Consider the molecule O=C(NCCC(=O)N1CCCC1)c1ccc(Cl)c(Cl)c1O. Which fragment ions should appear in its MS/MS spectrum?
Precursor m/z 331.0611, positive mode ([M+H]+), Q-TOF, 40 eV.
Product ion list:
[72.0808/16%, 98.0602/6%, 126.0918/48%, 132.9611/4%, 143.1181/11%, 188.9511/100%]
CCS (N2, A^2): 174.1
